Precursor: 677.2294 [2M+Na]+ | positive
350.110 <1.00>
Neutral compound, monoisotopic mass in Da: 327.1195
Give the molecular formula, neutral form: C15H16F3N3O2
Instrument: Bruker timsTOF Pro 2
Collision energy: 20 eV
Collision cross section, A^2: 261.8
